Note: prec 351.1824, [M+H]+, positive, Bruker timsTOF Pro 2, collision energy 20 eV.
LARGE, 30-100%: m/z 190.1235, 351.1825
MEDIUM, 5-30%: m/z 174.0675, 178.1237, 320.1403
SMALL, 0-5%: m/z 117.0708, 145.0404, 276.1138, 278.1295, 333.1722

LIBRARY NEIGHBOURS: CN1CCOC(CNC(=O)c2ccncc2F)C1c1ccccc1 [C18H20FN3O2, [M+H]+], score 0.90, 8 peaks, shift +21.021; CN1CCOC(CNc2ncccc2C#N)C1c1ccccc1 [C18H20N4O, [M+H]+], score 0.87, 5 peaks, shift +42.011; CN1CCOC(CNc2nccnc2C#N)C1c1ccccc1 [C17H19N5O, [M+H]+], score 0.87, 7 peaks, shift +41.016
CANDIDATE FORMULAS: C20H22N4O2 (+2.4 ppm), C13H19FN10O (+6.8 ppm), C10H26N10S2 (-9.2 ppm); 45 CHNOPSFCl formulas within 10 ppm
FORMULA: C20H22N4O2
GROUPS: amide; tertiary amine; nitrile; benzene ring; pyridine; morpholine
SMILES: Cc1nc(C(=O)NCC2OCCN(C)C2c2ccccc2)ccc1C#N
